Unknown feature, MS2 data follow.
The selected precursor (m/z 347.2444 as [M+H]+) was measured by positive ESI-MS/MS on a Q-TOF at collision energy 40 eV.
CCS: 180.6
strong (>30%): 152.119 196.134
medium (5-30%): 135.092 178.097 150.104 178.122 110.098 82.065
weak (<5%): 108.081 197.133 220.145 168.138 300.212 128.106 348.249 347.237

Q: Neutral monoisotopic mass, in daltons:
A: 346.2369
Q: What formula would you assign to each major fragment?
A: 196.134 C11H18NO2+, 178.122 C11H16NO+, 178.097 C9H12N3O+, 152.119 C8H14N3+, 150.104 C8H12N3+, 135.092 C8H11N2+, 110.098 C7H12N+, 82.065 C5H8N+
Q: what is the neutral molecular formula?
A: C19H30N4O2
Q: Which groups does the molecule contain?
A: amide; secondary amine; piperidine; imidazole
Q: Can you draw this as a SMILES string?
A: O=C(C1CCOC1CC1CCNCC1)N1CCC(c2ncc[nH]2)CC1
